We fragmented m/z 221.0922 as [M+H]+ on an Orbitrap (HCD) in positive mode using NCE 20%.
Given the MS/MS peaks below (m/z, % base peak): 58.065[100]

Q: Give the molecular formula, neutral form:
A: C11H12N2O3
Q: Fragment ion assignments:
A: 58.065 C3H8N+
Q: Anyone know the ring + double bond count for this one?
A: 7
Q: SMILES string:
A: O=C(Nc1ccc(C(=O)O)cc1)NC1CC1
